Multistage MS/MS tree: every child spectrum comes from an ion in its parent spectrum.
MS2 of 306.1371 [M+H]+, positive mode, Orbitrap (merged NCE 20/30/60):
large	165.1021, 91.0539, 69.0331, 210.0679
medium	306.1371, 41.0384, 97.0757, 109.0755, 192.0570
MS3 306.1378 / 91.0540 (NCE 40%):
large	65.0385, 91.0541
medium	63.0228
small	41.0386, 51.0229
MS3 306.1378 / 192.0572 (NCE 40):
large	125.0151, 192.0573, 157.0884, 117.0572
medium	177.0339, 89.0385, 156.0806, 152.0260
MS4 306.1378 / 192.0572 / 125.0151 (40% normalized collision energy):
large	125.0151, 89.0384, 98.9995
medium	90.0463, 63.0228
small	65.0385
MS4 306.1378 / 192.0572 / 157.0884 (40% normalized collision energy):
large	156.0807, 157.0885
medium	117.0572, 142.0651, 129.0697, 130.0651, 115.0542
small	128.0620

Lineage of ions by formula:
C16H21ClN3O+, minus C9H14ClN3O gives C7H7+
C16H21ClN3O+, minus C5H10N2O gives C11H11ClN+, minus C4H5N gives C7H6Cl+
C16H21ClN3O+, minus C5H10N2O gives C11H11ClN+, minus Cl gives C11H11N+
1. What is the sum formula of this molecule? C16H20ClN3O
2. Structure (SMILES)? Cc1cc(C)n(CC(C)C(=O)Nc2cc(Cl)ccc2C)n1
3. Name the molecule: N-(5-chloro-2-methylphenyl)-3-(3,5-dimethyl-1H-pyrazol-1-yl)-2-methylpropanamide
